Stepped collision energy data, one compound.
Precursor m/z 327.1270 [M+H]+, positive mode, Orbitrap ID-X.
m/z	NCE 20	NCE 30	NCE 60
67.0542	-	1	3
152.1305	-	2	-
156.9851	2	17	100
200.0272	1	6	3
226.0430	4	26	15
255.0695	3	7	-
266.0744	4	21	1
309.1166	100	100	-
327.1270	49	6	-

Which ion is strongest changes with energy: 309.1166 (C16H19ClFN2O+) at the low end, 156.9851 (C7H3ClFO+) at the high end.
- Identify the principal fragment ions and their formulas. 309.1166 C16H19ClFN2O+; 266.0744 C14H14ClFNO+; 226.0430 C11H10ClFNO+; 156.9851 C7H3ClFO+
- Empirical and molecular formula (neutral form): C16H20ClFN2O2
- Predicted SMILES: O=C(c1c(F)cccc1Cl)N1CCN(CC(O)C2CC2)CC1
